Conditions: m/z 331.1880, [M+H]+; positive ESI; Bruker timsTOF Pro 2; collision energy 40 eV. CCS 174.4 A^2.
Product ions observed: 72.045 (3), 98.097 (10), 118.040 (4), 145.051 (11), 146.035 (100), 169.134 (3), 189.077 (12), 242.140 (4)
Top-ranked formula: C16H22N6O2
Structure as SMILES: CN(C)C(=O)N1CCN(C(=O)c2cnn3cccnc23)C(C)(C)C1
